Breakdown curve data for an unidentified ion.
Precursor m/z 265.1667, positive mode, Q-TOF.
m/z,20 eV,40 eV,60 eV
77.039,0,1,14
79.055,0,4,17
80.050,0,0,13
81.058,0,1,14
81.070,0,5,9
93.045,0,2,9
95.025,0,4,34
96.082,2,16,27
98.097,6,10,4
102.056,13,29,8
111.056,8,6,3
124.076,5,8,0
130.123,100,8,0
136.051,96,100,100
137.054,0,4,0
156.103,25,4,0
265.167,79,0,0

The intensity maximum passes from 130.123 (C7H16NO+) at low energy to 136.051 (C6H6N3O+) at high energy.
1. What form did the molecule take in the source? [M+H]+
2. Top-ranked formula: C13H20N4O2
3. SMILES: COCC1CCCN(C(=O)Nc2ccnc(C)n2)C1
